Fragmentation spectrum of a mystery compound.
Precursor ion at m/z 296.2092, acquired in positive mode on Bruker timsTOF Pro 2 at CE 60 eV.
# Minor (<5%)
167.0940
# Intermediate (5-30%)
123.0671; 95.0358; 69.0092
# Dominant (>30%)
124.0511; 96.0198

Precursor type [M+H]+; M(neutral) = 296.2092 - 1.0073 = 295.2019 Da.
Considering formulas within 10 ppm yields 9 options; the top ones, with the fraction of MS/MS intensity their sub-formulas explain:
C12H30N3O3P -1.9 ppm, 23%
C14H25N5O2 +3.7 ppm, 100%
C9H26ClN9 +6.6 ppm, 79%
Highest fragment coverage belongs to C14H25N5O2, which deviates by +3.7 ppm and has RDBE 5.
Explaining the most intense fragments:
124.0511 C5H6N3O+, loss of C9H20N2O
123.0671 C5H7N4+, loss of C9H19NO2
96.0198 C3H2N3O+, loss of C11H24N2O
95.0358 C3H3N4+, loss of C11H23NO2
The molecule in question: 1-[4-(2-ethyl-2H-1,2,3-triazole-4-carbonyl)-3-methylpiperazin-1-yl]-2-methylpropan-2-ol (C14H25N5O2), SMILES CCn1ncc(C(=O)N2CCN(CC(C)(C)O)CC2C)n1.
